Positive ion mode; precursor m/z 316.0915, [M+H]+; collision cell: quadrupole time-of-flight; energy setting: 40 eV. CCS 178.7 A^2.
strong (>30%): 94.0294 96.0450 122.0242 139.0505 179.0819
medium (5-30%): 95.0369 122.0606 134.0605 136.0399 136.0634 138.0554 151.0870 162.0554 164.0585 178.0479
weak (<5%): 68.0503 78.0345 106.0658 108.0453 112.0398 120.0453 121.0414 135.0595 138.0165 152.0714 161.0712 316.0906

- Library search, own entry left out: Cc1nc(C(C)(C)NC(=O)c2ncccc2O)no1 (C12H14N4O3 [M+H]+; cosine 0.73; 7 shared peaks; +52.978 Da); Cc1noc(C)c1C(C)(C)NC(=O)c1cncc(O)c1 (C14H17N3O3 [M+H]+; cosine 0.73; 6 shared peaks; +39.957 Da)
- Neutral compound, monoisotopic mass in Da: 315.0831
- Which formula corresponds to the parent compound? C13H12F3N3O3
- Precursor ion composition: C13H13F3N3O3+
- SMILES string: CC(C)(NC(=O)c1cncc(O)c1)c1cc(C(F)(F)F)on1
- Compound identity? 5-hydroxy-N-{2-[5-(trifluoromethyl)-1,2-oxazol-3-yl]propan-2-yl}pyridine-3-carboxamide
